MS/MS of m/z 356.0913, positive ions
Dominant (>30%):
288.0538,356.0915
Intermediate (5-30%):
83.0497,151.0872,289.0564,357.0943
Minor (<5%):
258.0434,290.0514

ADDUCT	[M+H]+
FORMULA	C17H14ClN5O2
GROUPS	nitrile; benzene ring; pyrazole; aryl chloride
SMILES	N#Cc1cc(-c2nnc(C3OCCC3Cn3cccn3)o2)ccc1Cl
INSTRUMENT	Bruker timsTOF Pro 2
COLLISION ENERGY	20 eV
CCS	187.6
